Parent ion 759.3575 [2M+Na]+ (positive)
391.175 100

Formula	C20H24N4O3
Instrument	Bruker timsTOF Pro 2
Collision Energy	20 eV
Ccs	288.5
